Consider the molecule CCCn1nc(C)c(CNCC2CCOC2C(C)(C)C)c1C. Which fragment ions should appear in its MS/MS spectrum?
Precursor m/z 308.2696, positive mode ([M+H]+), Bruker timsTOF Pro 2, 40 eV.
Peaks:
Strong [>30%]: m/z 109.076 [C6H9N2+], 151.124 [C9H15N2+]
Medium [5-30%]: m/z 82.066 [C5H8N+], 97.078 [C5H9N2+]
Weak [<5%]: m/z 68.050 [C4H6N+], 94.065 [C6H8N+], 97.102 [C7H13+]
Ion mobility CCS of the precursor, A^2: 248.4
